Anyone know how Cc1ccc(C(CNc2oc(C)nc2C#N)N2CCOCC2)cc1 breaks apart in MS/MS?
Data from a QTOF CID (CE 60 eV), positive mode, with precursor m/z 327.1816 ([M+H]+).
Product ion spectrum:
high (over 30%): 79.0289 [C4H3N2+] 115.0546 [C9H7+] 117.0703 [C9H9+] | mid (5 to 30%): 88.0756 [C4H10NO+] 91.0544 [C7H7+] 105.0701 [C8H9+] 107.0245 [C5H3N2O+] 127.0547 [C10H7+] 128.0625 [C10H8+] 129.0701 [C10H9+] 144.0813 [C10H10N+] 154.0653 [C11H8N+]
